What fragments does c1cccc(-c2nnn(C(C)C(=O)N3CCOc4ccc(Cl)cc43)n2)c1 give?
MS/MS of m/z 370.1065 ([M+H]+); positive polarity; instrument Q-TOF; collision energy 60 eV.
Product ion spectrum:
m/z = 104.050, 105.057, 132.080, 133.053, 146.061, 160.076, 161.084, 189.078
I = 10, 17, 8, 40, 36, 33, 100, 13
